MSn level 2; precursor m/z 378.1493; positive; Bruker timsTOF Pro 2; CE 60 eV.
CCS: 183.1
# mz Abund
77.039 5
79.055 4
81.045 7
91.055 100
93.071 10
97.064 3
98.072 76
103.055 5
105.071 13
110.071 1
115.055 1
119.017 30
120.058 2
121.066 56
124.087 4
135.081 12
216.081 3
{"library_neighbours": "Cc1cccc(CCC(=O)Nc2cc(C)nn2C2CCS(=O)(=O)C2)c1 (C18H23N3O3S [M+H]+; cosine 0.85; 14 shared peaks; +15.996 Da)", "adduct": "[M+H]+", "neutral_mass": "377.1409", "formula": "C18H23N3O4S", "diagnostic_ions": "91.055 = benzyl/tropylium; 77.039 = phenyl", "smiles": "O=S1(=O)CCC(n2nc(C)cc2NC(=O)CCc2ccccc2OC)C1"}
